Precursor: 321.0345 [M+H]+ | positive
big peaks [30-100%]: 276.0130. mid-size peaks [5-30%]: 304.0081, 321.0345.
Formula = C13H13BrN4O
Smiles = NC(=O)C1CCCN1c1ncc2cc(Br)ccc2n1
Instrument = Orbitrap ID-X
Collision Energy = NCE 20%
